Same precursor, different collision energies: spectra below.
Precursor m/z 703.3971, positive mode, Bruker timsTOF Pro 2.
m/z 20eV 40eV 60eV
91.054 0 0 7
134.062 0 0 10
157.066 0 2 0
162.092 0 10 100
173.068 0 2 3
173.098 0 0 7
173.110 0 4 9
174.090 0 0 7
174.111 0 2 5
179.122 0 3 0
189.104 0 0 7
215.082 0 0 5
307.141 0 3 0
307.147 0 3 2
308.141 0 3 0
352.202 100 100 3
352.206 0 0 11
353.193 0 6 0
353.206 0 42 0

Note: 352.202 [C21H26N3O2+] is the top peak at low CE, replaced by 162.092 [C10H12NO+] once the energy is high.
adduct: [2M+H]+
fragments: 352.202 C21H26N3O2+; 162.092 C10H12NO+; 134.062 C8H8NO+
formula: C21H25N3O2
smiles: c1ccccc1C1NC(=O)CCC1NC(=O)c1ccc(CN(C)C)cc1
